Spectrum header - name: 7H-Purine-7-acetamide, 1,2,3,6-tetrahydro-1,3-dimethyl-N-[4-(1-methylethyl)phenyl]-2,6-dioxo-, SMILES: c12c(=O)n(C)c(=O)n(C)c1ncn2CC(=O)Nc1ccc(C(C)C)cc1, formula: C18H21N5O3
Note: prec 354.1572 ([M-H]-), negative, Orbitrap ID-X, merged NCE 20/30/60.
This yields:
INTENSE at m/z 354.1556 [C18H20N5O3-] 179.0570 [C7H7N4O2-] 136.0513.
MODERATE at m/z 193.0726 [C8H9N4O2-] 164.0334 [C6H4N4O2-] 122.0355.
FAINT at m/z 79.0297.
